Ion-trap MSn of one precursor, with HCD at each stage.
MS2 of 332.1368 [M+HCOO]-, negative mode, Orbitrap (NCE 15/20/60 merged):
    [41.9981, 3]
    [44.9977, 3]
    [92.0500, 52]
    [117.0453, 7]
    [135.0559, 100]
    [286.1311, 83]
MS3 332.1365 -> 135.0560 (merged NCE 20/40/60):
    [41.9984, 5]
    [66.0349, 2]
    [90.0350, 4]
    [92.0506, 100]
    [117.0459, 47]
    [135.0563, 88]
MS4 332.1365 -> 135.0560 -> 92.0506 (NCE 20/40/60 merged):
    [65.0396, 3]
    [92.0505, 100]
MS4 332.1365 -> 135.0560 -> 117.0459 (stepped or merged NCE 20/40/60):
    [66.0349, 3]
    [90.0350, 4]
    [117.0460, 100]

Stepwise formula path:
C15H18N5O4- -(C8H11N3O3)-> C7H7N2O- -(CHNO)-> C6H6N-
C15H18N5O4- -(C8H11N3O3)-> C7H7N2O- -(H2O)-> C7H5N2-
FORMULA	C14H17N5O2
SMILES	O=C(NCc1cc(C)nn1C)Nc1ccc(C(N)=O)cc1
